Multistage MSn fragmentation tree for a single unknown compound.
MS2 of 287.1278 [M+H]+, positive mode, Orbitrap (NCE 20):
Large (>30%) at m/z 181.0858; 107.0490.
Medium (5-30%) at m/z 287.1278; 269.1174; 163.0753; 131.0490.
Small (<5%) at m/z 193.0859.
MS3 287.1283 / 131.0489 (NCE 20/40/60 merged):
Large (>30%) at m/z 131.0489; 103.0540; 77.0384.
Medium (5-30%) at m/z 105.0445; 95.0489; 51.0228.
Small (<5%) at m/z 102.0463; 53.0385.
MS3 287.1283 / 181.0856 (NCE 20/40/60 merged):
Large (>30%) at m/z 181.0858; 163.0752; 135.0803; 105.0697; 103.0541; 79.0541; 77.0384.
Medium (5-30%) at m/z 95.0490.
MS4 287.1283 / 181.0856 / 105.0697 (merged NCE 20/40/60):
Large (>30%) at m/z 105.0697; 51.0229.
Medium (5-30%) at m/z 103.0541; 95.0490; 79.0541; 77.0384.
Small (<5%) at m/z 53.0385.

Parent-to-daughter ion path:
C17H19O4+, minus C8H12O3 gives C9H7O+
C17H19O4+, minus C7H6O gives C10H13O3+, minus C2H4O3 gives C8H9+
Q: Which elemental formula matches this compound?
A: C17H18O4
Q: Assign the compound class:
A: Phenylpropanoids and polyketides / Linear 1,3-diarylpropanoids
Q: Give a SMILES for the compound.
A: COc1cccc(OC)c1C(=O)CCc1ccc(O)cc1
